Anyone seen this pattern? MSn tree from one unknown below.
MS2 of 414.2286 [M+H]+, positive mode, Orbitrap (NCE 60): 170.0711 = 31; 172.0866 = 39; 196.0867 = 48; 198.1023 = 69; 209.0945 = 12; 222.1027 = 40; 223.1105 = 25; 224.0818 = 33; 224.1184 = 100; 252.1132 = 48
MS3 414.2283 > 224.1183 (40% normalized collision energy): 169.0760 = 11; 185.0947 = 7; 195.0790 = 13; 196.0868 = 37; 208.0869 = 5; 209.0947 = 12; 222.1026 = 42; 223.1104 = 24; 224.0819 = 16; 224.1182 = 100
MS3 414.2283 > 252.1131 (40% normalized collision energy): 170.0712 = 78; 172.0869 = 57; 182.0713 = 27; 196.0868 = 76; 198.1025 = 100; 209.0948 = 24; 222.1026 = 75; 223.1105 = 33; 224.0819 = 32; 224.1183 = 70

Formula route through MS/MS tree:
C25H28N5O+ -(C11H14N2O)-> C14H14N3+
C25H28N5O+ -(C10H14N2)-> C15H14N3O+
1. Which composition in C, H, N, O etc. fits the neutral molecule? C25H27N5O
2. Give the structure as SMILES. O=C(c1cccc(-c2nccnc2N2CCCC2)c1)N1CCN(c2ccccc2)CC1
3. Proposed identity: 2-[3-(4-PHENYLPIPERAZINE-1-CARBONYL)PHENYL]-3-(PYRROLIDIN-1-YL)PYRAZINE
